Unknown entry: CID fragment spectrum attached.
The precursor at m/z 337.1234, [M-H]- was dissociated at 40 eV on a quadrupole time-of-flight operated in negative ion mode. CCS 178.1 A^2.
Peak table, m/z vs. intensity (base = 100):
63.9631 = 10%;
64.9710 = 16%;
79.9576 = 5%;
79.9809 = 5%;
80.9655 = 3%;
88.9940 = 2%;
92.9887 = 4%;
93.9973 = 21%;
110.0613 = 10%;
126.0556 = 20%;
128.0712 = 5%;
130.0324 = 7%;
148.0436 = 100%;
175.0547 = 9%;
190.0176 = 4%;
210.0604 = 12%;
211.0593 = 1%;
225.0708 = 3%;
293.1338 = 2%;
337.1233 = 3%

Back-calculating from [M-H]-, 337.1234 + 1.0073 yields a neutral mass of 338.1307 Da.
Got 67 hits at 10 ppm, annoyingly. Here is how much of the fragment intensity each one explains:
C9H22N8O2S2 -0.1 ppm, 95%
C13H23FN2O5S -1.5 ppm, 100%
C16H22N2O4S +1.9 ppm, 100%
C10H23N6O3PS +5.0 ppm, 98%
Equal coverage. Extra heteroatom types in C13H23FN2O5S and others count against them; C16H22N2O4S stands (+1.9 ppm, RDBE 7).
Top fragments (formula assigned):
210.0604 C10H12NO2S-, loss of C6H9NO2
148.0436 C5H10NO2S-, loss of C11H11NO2
126.0556 C6H8NO2-, loss of C10H13NO2S
110.0613 C6H8NO-, loss of C10H13NO3S
93.9973 CH4NO2S-, loss of C15H17NO2
64.9710 HO2S-, loss of C16H20N2O2
63.9631 O2S-, loss of C16H21N2O2
Parts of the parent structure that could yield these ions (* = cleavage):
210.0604 *S(=O)(=O)N1CC(C)C1c1ccccc1
148.0436 *C1CCN(S(*)(=O)=O)CC1
126.0556 *N1CCC(C(=O)O)CC1
110.0613 *C(=O)C1CCN(*)CC1
Best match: CC1CN(S(=O)(=O)N2CCC(C(=O)O)CC2)C1c1ccccc1 [C16H22N2O4S]
